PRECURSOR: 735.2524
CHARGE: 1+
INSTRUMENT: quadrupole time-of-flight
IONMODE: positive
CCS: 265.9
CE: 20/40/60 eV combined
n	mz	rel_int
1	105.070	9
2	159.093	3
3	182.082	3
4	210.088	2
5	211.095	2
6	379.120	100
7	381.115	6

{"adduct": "[2M+Na]+", "formula": "C18H20N4O2S", "precursor_ion": "C36H40N8NaO4S2+", "fragments": "379.120 C18H20N4NaO2S+, 105.070 C8H9+", "groups": "sulfone; benzene ring", "smiles": "c1cc(C)ccc1CS(=O)(=O)Cc1nnnn1-c1c(C)cccc1C"}
